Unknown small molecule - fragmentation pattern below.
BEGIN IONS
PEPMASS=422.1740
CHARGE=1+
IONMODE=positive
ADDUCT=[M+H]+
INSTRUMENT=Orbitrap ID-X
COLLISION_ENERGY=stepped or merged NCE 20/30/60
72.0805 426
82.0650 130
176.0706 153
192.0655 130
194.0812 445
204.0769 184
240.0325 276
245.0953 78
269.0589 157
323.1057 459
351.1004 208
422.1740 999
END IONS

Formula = C20H27N3O5S
Smiles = CCC1Oc2ccc(S(=O)(=O)N3CCC(C(=O)N4CCCC4)CC3)cc2NC1=O
Name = 2-ETHYL-6-{[4-(PYRROLIDINE-1-CARBONYL)PIPERIDIN-1-YL]SULFONYL}-3,4-DIHYDRO-2H-1,4-BENZOXAZIN-3-ONE
